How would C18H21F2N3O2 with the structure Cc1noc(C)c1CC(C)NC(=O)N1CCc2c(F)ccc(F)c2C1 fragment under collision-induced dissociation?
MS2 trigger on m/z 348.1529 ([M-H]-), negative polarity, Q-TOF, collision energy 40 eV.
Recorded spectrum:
large, over 30%: 113.0203 [C6H3F2-]	148.0568 [C9H7FN-]
medium, 5 to 30%: 93.0145 [C6H2F-]	119.0300 [C8H4F-]	127.0354 [C7H5F2-]	139.0364 [C8H5F2-]	141.0515 [C8H7F2-]	146.0412 [C9H5FN-]	166.0479 [C9H6F2N-]	168.0635 [C9H8F2N-]
small, up to 5%: 128.0496 [C9H6N-]	178.0991 [C9H12N3O-]
